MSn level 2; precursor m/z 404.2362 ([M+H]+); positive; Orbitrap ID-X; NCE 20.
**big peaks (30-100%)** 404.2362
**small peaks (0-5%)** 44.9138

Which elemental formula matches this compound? C22H33N3O2S. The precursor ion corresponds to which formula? C22H34N3O2S+. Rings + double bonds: 8.
